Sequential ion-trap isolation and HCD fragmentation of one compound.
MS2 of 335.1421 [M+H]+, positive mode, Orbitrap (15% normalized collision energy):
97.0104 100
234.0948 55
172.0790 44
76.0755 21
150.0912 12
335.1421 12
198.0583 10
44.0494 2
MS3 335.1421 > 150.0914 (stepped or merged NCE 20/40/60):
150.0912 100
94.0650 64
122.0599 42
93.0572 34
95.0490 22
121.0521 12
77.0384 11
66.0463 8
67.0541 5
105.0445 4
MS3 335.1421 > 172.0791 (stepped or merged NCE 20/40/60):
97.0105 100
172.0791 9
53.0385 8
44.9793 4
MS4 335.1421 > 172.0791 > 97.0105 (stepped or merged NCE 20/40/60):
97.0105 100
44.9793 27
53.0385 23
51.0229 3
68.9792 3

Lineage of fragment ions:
C17H23N2O3S+ -(C9H9NO2)-> C8H14NOS+ -(C3H9NO)-> C5H5S+
{"formula": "C17H22N2O3S", "smiles": "CCOc1ccccc1NC(=O)N(CCOC)Cc1ccsc1"}
